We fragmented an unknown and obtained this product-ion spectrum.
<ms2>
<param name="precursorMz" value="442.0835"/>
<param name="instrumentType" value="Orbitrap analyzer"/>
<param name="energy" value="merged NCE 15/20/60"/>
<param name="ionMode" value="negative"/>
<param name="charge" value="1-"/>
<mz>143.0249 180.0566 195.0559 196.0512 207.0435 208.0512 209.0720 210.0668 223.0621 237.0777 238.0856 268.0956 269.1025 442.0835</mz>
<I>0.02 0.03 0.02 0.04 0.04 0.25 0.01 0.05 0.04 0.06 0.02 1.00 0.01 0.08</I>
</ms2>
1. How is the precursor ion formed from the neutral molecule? [M-H]-
2. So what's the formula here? C21H19Cl2N5O2
3. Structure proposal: CC(Oc1ccc2[nH]nc(C=Cc3cnn(CCO)c3)c2c1)c1c(Cl)cncc1Cl
